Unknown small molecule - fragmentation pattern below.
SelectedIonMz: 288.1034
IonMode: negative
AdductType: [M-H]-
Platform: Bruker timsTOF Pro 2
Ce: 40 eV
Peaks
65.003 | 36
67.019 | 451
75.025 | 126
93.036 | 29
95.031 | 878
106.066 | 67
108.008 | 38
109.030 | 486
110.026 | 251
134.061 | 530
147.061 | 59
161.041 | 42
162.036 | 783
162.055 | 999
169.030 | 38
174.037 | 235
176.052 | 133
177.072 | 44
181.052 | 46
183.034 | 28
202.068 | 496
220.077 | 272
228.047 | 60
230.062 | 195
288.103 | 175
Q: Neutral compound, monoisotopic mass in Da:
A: 289.1114
Q: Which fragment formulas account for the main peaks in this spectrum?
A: 162.055 C9H8NO2-, 162.036 C9H5FNO-, 95.031 C6H4F-
Q: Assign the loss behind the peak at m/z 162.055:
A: C7H7FO
Q: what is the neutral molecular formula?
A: C16H16FNO3
Q: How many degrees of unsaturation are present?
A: 9
Q: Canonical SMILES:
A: O=C(NC1(c2cccc(F)c2)CCOCC1)c1ccoc1
